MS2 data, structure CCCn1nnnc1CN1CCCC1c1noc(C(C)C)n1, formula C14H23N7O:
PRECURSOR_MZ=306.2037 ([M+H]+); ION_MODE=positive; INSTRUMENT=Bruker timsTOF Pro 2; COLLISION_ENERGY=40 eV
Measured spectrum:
strong (>30%): 70.0655 [C4H8N+] 194.1293 [C10H16N3O+]
medium (5-30%): 71.0492 82.0657 [C5H8N+] 97.0770 [C5H9N2+] 124.0875 [C6H10N3+]
weak (<5%): 68.0497 [C4H6N+] 165.1029 [C9H13N2O+]
Ion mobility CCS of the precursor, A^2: 172.4
